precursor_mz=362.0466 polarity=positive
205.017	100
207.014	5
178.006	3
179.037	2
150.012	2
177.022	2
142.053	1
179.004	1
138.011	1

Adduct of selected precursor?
[M+H]+
Molecular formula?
C17H13Cl2N3O2
Which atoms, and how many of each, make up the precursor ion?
C17H14Cl2N3O2+
Exercise: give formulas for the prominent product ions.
205.017 C10H6ClN2O+
Inferred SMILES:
COc1ccc(Cl)c(NC(=O)c2cnn(-c3cccc(Cl)c3)c2)c1
MS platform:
Bruker timsTOF Pro 2
Collision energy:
40 eV
Collision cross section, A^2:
187.7
